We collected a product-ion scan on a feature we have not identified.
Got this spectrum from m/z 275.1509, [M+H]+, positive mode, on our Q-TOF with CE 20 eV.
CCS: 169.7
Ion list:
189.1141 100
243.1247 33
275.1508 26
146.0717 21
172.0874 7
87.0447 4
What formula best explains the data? C14H18N4O2
Functional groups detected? amide; methoxy; nitrile; pyridine; piperazine
Translate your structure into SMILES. C(=O)(CCOC)N1CCN(c2cc(C#N)ccn2)CC1
